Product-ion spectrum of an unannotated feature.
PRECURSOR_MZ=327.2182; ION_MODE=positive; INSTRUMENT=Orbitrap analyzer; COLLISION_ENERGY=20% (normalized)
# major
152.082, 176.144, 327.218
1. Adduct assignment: [M+H]+
2. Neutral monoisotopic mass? 326.2107
3. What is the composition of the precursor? C19H27N4O+
4. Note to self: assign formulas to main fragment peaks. 176.144 C12H18N+, 152.082 C7H10N3O+
5. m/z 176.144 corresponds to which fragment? C12H18N+
6. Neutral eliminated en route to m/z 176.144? C7H9N3O
7. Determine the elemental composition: C19H26N4O
8. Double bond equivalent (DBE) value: 9
9. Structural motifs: urea; benzene ring; piperidine; pyrazole
10. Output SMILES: CCc1nn(C)cc1NC(=O)N1CCC(c2ccccc2C)CC1
